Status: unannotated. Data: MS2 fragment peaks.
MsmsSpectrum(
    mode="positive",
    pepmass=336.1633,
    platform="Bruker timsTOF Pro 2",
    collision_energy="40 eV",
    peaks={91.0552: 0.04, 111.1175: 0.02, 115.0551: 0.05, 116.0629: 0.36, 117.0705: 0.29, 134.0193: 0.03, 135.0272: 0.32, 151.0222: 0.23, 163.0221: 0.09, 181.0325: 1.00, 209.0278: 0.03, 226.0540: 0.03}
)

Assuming [M+H]+, subtracting the adduct gives 336.1633 - 1.0073 = 335.1560 Da for the neutral.
Candidates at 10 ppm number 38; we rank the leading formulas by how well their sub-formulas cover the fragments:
C18H25NO3S +1.5 ppm, 97%
C12H26N5O2PS +4.6 ppm, 92%
C11H22FN7O2S +6.1 ppm, 90%
The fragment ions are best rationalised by C18H25NO3S (delta +1.5 ppm, RDBE 7).
Proposed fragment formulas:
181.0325 C9H9O2S+, loss of C9H17NO
163.0221 C9H7OS+, loss of C9H19NO2
151.0222 C8H7OS+, loss of C10H19NO2
135.0272 C8H7S+, loss of C10H19NO3
117.0705 C9H9+, loss of C9H17NO3S
116.0629 C9H8+, loss of C9H18NO3S
115.0551 C9H7+, loss of C9H19NO3S
Possible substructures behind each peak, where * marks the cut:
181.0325 *C1CCS(=O)(=O)c2ccccc21
Structure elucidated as CC1CCC(NC(=O)C2CCS(=O)(=O)c3ccccc32)CC1C; its formula is C18H25NO3S.
